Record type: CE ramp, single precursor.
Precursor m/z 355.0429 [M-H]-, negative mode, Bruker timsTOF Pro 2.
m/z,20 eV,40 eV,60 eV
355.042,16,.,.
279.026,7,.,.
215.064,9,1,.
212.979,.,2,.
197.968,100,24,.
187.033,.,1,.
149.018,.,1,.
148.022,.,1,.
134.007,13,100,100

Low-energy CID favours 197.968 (C7H4NO2S2-), whereas high-energy CID favours 134.007 (C7H4NS-).
1. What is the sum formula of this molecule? C14H16N2O5S2
2. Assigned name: 2-(methoxymethyl)-1-{thieno[3,2-b]pyridine-6-sulfonyl}pyrrolidine-2-carboxylic acid
3. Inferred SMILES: COCC1(C(=O)O)CCCN1S(=O)(=O)c1cnc2ccsc2c1
